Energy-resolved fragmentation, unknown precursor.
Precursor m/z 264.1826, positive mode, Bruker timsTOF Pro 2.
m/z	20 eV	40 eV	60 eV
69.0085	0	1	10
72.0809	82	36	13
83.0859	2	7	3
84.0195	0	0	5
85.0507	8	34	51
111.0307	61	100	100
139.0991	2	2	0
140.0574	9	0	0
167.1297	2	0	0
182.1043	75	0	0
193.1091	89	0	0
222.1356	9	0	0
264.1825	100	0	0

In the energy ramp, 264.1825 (C13H22N5O+) starts as the base peak and 111.0307 (C3H3N4O+) ends as it.
- Name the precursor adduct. [M+H]+
- Empirical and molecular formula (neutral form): C13H21N5O
- Proposed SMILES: CC1CC1NC(=O)Nc1ncn(C2CCCCC2)n1
- What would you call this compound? 1-(1-cyclohexyl-1H-1,2,4-triazol-3-yl)-3-(2-methylcyclopropyl)urea
